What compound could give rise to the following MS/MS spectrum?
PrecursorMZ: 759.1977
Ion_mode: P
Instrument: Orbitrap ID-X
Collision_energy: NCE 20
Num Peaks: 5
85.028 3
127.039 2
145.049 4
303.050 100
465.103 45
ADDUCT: [M+H]+
FORMULA: C32H38O21
GROUPS: phenol, alcohol, glycoside, benzene ring
SMILES: OCC1OC(Oc2c(-c3ccc(O)c(O)c3)oc3cc(O)cc(O)c3c2=O)C(O)C(OC2OC(CO)C(O)C(O)C2OC2OCC(O)C(O)C2O)C1O
